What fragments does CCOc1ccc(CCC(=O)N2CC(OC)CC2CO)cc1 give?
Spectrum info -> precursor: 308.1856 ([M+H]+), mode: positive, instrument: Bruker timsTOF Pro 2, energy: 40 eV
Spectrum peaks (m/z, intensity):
107.050:100 132.103:54 135.081:47 100.076:37 82.066:19 114.092:4 80.051:4 121.066:4
Collision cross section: 172.3
